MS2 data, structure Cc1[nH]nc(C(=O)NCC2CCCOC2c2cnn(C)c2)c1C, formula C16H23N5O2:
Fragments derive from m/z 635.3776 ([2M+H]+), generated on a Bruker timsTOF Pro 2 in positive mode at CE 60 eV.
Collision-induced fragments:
+++ over 30%	135.0920 [C8H11N2+] 167.1187 [C9H15N2O+] 179.1185 [C10H15N2O+]
++ 5 to 30%	123.0552 [C6H7N2O+] 152.0820 [C7H10N3O+] 161.1071 [C10H13N2+]
+ up to 5%	95.0619 [C5H7N2+]
CCS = 255.5
